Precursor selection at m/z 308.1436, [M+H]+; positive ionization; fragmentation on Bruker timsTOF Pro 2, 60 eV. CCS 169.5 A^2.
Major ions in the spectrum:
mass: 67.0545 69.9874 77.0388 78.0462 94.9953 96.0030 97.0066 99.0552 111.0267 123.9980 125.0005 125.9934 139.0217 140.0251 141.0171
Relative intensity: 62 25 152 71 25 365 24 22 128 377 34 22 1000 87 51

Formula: C15H21N3O2S
Smiles: CCc1ccc(C(=O)N2CCCC(N3CCNC3=O)C2)s1
Name: 1-[1-(5-ethylthiophene-2-carbonyl)piperidin-3-yl]imidazolidin-2-one
